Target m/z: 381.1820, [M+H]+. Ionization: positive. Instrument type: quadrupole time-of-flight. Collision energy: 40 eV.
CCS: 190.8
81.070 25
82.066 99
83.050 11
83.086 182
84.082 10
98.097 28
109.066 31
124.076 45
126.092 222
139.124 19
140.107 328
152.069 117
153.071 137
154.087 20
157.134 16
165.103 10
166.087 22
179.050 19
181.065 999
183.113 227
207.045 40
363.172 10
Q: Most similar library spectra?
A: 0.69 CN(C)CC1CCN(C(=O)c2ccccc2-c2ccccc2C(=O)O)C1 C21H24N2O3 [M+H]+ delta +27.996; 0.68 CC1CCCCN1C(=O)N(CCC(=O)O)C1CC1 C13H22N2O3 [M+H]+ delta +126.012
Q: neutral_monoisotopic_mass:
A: 380.1736
Q: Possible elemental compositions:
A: C21H29ClO4 (-1.9 ppm), C22H24N2O4 (+2.9 ppm), C14H29ClN6O2S (-3.7 ppm), C20H23F3N2O2 (+9.4 ppm); 82 CHNOPSFCl formulas within 10 ppm
Q: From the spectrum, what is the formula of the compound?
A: C22H24N2O4
Q: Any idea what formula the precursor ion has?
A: C22H25N2O4+
Q: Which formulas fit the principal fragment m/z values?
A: 183.113 C9H15N2O2+; 181.065 C13H9O+; 140.107 C8H14NO+
Q: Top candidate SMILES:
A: C(=O)(O)c1ccccc1-c1ccccc1C(=O)N1CCC(CC(=O)NC)CC1
